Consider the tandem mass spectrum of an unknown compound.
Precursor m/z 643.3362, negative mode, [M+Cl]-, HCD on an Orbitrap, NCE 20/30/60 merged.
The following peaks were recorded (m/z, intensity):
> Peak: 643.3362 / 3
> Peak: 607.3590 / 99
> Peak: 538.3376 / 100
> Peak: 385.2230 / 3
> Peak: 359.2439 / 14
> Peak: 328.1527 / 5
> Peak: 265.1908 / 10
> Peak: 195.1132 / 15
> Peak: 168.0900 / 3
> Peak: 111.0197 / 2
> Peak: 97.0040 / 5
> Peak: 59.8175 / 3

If [M+Cl]- is correct, the neutral compound is 643.3362 - 34.9694 = 608.3668 Da.
147 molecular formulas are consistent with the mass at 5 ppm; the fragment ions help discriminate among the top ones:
C32H52N2O9 -0.8 ppm, 99%
C31H47F3N6O3 +1.0 ppm, 99%
C33H48N6O5 -3.0 ppm, 99%
Fragment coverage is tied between C33H48N6O5 and C32H52N2O9; the assignment is C33H48N6O5 (-3.0 ppm, RDBE 13).
Observed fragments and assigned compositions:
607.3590 C33H47N6O5-, loss of hydrogen chloride (ClH)
538.3376 C30H44N5O4-, loss of C3H4ClNO
359.2439 C20H31N4O2-, loss of C13H17ClN2O3
Here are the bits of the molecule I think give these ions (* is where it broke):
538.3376 *C(=O)NC(CC1CCCCC1)C(=O)NC(C(=O)NCc1cccc(C(=O)N2CCC(CN)CC2)c1)C(C)CC
359.2439 *NC(C(=O)NCc1cccc(C(=O)N2CCC(CN)CC2)c1)C(C)CC
Record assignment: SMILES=CCC(C)C(NC(=O)C(CC1CCCCC1)NC(=O)c1ccno1)C(=O)NCc1cccc(C(=O)N2CCC(CN)CC2)c1; formula=C33H48N6O5
